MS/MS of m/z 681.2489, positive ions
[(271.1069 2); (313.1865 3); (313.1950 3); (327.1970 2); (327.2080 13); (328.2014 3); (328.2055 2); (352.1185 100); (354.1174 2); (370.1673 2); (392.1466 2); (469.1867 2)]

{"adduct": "[2M+Na]+", "formula": "C15H23NO5S", "instrument": "Bruker timsTOF Pro 2", "collision_energy": "20 eV", "ccs": "262.8"}
